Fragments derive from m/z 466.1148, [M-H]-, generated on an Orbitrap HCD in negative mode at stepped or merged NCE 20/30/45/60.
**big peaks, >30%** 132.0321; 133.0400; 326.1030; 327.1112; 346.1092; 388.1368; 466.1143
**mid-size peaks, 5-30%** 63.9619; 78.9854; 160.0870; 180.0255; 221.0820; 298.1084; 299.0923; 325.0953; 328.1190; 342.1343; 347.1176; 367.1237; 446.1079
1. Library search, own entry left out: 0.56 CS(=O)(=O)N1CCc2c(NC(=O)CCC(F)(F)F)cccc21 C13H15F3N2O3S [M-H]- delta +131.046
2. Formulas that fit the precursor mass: C15H26ClF4N5OS2 (+3.7 ppm), C21H18F5N5S (+3.8 ppm), C20H20F3N5O3S (-3.9 ppm), C18H30NO7PS2 (+4.2 ppm); 162 CHNOPSFCl formulas within 5 ppm
3. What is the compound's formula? C20H20F3N5O3S
4. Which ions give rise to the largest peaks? 446.1079 C20H18F2N5O3S-, 388.1368 C19H17F3N5O-, 160.0870 C9H10N3-, 78.9854 CH3O2S-, 63.9619 O2S-
5. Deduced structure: CN(c1cccc(CNc2nc(Nc3ccc(O)cc3)ncc2C(F)(F)F)c1)S(C)(=O)=O
